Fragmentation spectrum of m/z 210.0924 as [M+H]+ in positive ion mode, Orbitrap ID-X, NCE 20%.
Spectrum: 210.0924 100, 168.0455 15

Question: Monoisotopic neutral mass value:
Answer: 209.0852
Question: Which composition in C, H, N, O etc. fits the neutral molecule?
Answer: C11H12FNO2
Question: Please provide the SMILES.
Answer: O=C(O)c1ccc(N2CCCC2)c(F)c1
Question: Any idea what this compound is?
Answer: 3-fluoro-4-pyrrolidinobenzoic acid
